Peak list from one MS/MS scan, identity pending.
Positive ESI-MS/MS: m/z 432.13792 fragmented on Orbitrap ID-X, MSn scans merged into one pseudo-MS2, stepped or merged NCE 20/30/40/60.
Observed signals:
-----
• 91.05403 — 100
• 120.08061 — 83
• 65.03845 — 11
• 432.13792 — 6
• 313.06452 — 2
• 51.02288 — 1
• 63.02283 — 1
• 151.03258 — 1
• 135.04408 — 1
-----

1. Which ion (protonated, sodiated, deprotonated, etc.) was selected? [M+H]+
2. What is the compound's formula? C24H21N3O3S
3. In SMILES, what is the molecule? c1(C#N)c(NC(=O)C2COc3ccccc3O2)sc2c1CCN(Cc1ccccc1)C2
